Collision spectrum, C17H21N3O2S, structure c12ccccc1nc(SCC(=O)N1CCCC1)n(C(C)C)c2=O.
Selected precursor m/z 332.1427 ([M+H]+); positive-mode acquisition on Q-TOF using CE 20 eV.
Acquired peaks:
s (>30%): 219.023 261.070 | m (5-30%): 263.067 332.143 | w (<5%): 72.081 221.019
CCS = 178.3
